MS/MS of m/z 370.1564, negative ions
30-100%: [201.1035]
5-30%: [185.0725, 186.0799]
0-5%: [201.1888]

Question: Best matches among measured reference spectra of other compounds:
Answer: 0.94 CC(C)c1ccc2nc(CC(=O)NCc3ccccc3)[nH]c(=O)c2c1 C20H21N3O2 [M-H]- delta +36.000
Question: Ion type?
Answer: [M-H]-
Question: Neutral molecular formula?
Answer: C23H21N3O2
Question: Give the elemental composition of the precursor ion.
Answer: C23H20N3O2-
Question: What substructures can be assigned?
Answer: amide, benzene ring, pyrimidine
Question: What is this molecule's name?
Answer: N-(naphthalen-1-yl)-2-[4-oxo-6-(propan-2-yl)-3,4-dihydroquinazolin-2-yl]acetamide
Question: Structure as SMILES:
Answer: CC(C)c1ccc2nc(CC(=O)Nc3cccc4ccccc34)[nH]c(=O)c2c1
Question: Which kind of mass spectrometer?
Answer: Bruker timsTOF Pro 2
Question: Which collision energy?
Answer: 40 eV
Question: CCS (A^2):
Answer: 195.4
